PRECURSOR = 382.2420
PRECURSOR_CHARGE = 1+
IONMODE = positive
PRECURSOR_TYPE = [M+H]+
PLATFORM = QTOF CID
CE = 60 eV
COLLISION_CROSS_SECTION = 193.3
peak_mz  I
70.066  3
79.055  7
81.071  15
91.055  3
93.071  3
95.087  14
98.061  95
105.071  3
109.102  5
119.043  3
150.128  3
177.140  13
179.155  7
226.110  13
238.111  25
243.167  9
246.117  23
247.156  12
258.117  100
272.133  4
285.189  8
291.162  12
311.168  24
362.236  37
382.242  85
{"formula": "C19H29F2N5O", "smiles": "O=C(c1nnc(N2CCC3(CCCCC3)CC2)n1CC(F)F)N1CCCC1"}
